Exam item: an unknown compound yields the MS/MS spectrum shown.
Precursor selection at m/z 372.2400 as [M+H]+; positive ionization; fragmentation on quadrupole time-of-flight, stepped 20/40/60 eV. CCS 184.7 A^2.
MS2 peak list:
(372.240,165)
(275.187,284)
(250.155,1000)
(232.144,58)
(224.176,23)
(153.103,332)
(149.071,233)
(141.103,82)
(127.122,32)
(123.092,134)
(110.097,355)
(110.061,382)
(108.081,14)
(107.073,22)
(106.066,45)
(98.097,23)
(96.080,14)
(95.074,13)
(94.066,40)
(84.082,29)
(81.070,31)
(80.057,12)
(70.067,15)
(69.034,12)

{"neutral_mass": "371.2321", "formula": "C20H29N5O2", "smiles": "Cc1cnccc1CNC(=O)NCC1CCN(Cc2nc(C)c(C)o2)CC1"}
